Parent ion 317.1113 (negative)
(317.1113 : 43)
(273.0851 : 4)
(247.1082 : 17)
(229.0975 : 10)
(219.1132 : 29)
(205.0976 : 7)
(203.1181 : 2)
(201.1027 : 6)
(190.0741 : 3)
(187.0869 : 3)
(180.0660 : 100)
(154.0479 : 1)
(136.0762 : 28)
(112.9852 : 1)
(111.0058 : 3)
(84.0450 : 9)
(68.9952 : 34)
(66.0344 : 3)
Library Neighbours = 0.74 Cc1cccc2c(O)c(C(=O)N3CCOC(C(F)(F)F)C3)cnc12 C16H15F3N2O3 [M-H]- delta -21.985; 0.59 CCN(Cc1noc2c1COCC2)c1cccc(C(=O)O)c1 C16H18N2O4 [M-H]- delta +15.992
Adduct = [M-H]-
Formula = C14H17F3N2O3
Fragments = 247.1082 C13H15N2O3-, 229.0975 C13H13N2O2-, 219.1132 C12H15N2O2-, 205.0976 C11H13N2O2-, 201.1027 C12H13N2O-, 136.0762 C8H10NO-, 84.0450 C4H6NO-, 68.9952 CF3-
Smiles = CC(C)c1ccc(C(=O)N2CCOC(C(F)(F)F)C2)c(=O)[nH]1
Instrument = Orbitrap ID-X
Collision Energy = NCE 30
